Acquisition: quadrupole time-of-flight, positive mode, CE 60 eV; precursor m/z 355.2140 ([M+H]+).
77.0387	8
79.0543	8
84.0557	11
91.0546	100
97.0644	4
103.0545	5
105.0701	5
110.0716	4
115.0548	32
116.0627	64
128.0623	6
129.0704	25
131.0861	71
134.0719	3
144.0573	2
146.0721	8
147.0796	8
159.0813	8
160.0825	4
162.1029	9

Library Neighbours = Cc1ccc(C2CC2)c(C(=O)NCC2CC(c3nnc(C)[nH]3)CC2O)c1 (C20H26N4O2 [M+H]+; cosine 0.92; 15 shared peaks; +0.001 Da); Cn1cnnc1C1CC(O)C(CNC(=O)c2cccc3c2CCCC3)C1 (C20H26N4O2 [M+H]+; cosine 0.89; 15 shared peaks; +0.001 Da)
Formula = C20H26N4O2
Groups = amide; alcohol; benzene ring
Smiles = C(=O)(NCC1CC(c2nncn2C)CC1O)c1cc(C)ccc1C1CC1
